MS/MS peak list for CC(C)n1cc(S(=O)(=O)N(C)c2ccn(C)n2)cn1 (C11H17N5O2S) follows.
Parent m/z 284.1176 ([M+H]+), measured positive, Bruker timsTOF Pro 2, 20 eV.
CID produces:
110.072 100
111.079 47
242.071 6
284.118 79
Collision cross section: 164.2
